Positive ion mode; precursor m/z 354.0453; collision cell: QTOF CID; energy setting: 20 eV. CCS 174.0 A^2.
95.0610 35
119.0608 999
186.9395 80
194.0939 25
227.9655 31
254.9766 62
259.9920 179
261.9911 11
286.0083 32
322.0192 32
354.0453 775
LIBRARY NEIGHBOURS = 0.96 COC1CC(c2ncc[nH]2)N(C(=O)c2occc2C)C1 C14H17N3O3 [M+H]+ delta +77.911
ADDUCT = [M+H]+
FORMULA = C14H16BrN3O3
GROUPS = amide, methoxy, pyrrolidine, furan, imidazole, aryl bromide
SMILES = COC1CC(c2ncc[nH]2)N(C(=O)c2oc(Br)cc2C)C1
